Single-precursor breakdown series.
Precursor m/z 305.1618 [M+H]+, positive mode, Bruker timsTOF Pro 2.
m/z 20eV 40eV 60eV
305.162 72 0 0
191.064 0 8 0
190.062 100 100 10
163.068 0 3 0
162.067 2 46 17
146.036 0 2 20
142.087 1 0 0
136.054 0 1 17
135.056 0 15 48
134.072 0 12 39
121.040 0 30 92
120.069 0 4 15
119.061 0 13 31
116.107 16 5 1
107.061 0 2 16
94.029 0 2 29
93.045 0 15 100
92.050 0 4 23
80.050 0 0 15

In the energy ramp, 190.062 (C9H8N3O2+) starts as the base peak and 93.045 (C5H5N2+) ends as it.
Assigned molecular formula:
C15H20N4O3
Give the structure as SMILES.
n1(C)cc(NC(=O)N2CCOCC(C)C2)c(-c2ccco2)n1
